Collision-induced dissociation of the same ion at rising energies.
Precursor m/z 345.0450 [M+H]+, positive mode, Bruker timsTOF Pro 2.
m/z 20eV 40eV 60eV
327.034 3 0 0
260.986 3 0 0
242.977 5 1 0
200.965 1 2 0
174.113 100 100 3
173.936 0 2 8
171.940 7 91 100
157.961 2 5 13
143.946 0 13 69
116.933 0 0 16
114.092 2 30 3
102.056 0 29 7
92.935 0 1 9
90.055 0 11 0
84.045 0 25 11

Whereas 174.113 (C8H16NO3+) is the most intense fragment under gentle conditions, 171.940 (C5H3BrNO+) prevails under harsh ones.
Q: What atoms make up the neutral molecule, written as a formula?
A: C13H17BrN2O4
Q: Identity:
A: 3-[1-(4-bromo-1H-pyrrol-2-yl)-N-(oxan-4-yl)formamido]propanoic acid
Q: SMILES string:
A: O=C(O)CCN(C(=O)c1cc(Br)c[nH]1)C1CCOCC1
